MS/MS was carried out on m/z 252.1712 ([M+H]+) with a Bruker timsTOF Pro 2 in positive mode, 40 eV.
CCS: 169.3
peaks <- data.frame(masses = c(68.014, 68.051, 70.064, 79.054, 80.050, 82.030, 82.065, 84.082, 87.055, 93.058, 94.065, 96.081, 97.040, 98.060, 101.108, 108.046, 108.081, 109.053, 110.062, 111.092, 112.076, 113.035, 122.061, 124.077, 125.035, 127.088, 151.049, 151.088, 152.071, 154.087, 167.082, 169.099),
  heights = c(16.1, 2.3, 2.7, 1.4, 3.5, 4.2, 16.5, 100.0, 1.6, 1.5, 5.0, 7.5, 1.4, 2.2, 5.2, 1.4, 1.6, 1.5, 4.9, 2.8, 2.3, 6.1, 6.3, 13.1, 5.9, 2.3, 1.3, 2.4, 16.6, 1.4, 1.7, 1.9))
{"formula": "C13H21N3O2", "smiles": "CCC(C)c1cc(C(=O)N2CCC(CN)C2)on1"}
